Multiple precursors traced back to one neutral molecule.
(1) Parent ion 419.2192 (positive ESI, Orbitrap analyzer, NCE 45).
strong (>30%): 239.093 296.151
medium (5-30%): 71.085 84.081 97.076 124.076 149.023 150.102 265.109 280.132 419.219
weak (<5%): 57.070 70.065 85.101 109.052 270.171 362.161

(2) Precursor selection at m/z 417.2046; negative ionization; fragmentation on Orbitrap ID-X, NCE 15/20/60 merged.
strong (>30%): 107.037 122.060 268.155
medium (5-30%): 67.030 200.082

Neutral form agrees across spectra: 418.2119 from 419.2192 as [M+H]+, 418.2119 from 417.2046 as [M-H]-.
formula: C23H26N6O2
fragments: from the [M+H]+ precursor, 296.151 C16H18N5O+; 239.093 C13H11N4O+; 150.102 C8H12N3+; 124.076 C7H10NO+; 97.076 C5H9N2+
smiles: COc1ccccc1NC(=O)Nc1cccc(-c2ccc(N3CCN(C)CC3)nn2)c1
